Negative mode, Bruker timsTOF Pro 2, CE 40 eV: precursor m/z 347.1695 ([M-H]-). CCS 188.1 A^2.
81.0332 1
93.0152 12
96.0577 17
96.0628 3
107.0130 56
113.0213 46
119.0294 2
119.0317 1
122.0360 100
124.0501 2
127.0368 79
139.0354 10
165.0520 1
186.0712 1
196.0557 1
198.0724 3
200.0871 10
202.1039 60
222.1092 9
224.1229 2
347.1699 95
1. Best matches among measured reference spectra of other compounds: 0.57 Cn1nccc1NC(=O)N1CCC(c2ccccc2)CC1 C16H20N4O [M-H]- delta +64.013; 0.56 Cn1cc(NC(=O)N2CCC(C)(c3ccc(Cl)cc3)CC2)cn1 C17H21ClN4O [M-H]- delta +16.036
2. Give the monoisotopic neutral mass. 348.1762
3. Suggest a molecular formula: C18H22F2N4O
4. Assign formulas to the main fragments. 222.1092 C13H14F2N-, 202.1039 C13H13FN-, 139.0354 C8H5F2-, 127.0368 C7H5F2-, 122.0360 C5H4N3O-, 113.0213 C6H3F2-, 107.0130 C4HN3O-
5. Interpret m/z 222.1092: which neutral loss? C5H7N3O
6. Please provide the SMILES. Cn1nccc1NC(=O)N1CCC(CCc2ccc(F)cc2F)CC1
7. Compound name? 4-[2-(2,4-difluorophenyl)ethyl]-N-(1-methyl-1H-pyrazol-5-yl)piperidine-1-carboxamide
